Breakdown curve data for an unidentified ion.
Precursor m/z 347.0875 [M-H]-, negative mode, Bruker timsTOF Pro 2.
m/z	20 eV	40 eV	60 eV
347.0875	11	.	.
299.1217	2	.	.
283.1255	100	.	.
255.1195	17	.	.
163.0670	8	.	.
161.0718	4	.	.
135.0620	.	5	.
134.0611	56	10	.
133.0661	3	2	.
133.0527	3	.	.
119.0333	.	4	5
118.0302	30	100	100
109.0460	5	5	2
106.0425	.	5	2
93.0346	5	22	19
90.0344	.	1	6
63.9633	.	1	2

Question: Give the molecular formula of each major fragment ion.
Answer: 134.0611 C8H8NO-, 118.0302 C7H4NO-
Question: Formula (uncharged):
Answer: C17H17FN2O3S
Question: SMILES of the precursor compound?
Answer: O=S(=O)(Cc1noc2ccccc12)NCCCc1cccc(F)c1
